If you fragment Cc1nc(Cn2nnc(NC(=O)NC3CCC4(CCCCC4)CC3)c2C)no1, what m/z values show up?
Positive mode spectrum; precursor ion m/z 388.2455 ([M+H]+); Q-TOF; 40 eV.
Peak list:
m/z 81.045=7 [C4H5N2+] | 81.070=8 [C6H9+] | 83.061=67 [C4H7N2+] | 95.086=38 [C7H11+] | 98.072=8 [C4H8N3+] | 108.056=31 | 109.040=33 | 109.102=8 [C8H13+] | 125.083=33 | 126.067=7 | 151.062=31 [C6H7N4O+] | 167.094=6 | 193.073=11 | 195.100=15 [C7H11N6O+] | 221.079=100 [C8H9N6O2+] | 238.106=55 [C8H12N7O2+]
CCS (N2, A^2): 209.1
